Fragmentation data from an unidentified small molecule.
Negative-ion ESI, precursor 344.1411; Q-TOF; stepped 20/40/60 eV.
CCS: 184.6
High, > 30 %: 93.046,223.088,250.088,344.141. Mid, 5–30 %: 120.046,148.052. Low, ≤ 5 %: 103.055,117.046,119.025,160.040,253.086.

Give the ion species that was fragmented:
[M-H]-
Provide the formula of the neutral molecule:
C21H19N3O2
Connectivity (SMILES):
O=C(NC(Cc1ccccc1)C(=O)Nc1cccnc1)c1ccccc1
